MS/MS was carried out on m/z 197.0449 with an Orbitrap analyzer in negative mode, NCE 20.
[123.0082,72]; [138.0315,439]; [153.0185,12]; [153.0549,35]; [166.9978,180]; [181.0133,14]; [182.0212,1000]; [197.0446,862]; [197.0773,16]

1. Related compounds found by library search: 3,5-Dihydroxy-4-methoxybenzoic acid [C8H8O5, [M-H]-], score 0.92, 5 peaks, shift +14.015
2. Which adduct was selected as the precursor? [M-H]-
3. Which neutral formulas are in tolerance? C7H12F2O2S (-2.2 ppm), C9H10O5 (-3.3 ppm), C5H6F4N4 (-3.4 ppm), C10H11FOS (+3.6 ppm)
4. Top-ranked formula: C9H10O5
5. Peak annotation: 182.0212 C8H6O5-, 166.9978 C7H3O5-, 153.0549 C8H9O3-, 138.0315 C7H6O3-, 123.0082 C6H3O3-
6. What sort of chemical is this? Benzenoids > Benzene and substituted derivatives
7. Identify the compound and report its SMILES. c1(OC)c(OC)ccc(C(=O)O)c1O
8. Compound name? 2-Hydroxy-3,4-dimethoxybenzoic acid
